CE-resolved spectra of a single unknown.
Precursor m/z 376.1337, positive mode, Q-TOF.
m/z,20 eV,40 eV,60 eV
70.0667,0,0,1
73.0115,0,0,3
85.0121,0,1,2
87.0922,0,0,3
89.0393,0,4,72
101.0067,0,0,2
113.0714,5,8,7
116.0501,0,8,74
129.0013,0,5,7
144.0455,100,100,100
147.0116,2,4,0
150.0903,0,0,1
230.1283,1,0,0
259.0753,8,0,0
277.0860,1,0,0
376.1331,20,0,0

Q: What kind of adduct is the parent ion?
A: [M+H]+
Q: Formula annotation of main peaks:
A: 144.0455 C9H6NO+, 116.0501 C8H6N+
Q: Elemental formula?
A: C18H21N3O4S
Q: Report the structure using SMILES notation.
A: O=C(c1cc2ccccc2[nH]1)N1CCN(C(=O)C2CCS(=O)(=O)C2)CC1
Q: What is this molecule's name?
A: 3-[4-(1H-indole-2-carbonyl)piperazine-1-carbonyl]-1lambda6-thiolane-1,1-dione
